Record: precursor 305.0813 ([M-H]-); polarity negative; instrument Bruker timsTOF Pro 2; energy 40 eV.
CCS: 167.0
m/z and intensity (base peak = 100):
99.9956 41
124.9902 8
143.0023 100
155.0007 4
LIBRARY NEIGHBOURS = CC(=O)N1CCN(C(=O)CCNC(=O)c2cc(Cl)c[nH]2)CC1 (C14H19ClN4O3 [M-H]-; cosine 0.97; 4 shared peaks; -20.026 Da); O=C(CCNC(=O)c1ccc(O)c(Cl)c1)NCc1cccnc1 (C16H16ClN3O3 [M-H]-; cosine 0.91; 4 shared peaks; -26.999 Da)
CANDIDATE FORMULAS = C7H14F4N6OS (-0.1 ppm), C14H15ClN4O2 (+0.7 ppm), C17H16F2OS (-1.4 ppm), C11H15FN2O7 (+7.3 ppm); 66 CHNOPSFCl formulas within 10 ppm
FORMULA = C14H15ClN4O2
PRECURSOR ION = C14H14ClN4O2-
FRAGMENTS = 155.0007 C6H4ClN2O-; 143.0023 C5H4ClN2O-; 124.9902 C5H2ClN2-; 99.9956 C4H3ClN-
NAME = 3-[(4-chloro-1H-pyrrol-2-yl)formamido]-N-[(pyridin-2-yl)methyl]propanamide
SMILES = C(=O)(NCCC(=O)NCc1ccccn1)c1cc(Cl)c[nH]1
